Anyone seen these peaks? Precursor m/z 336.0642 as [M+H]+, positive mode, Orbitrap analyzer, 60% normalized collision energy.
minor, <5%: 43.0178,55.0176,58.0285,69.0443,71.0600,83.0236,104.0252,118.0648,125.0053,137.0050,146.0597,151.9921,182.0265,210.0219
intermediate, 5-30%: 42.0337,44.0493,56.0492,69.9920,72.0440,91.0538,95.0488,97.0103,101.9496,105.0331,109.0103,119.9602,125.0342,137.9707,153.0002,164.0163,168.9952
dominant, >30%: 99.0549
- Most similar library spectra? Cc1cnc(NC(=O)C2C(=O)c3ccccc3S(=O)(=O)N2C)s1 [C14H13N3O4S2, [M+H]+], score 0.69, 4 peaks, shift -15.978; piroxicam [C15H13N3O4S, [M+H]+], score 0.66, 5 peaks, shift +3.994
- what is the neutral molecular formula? C14H13N3O5S
- Structure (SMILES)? Cc1cc(NC(=O)C2=C(O)c3ccccc3S(=O)(=O)N2C)no1
- What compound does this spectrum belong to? isoxicam
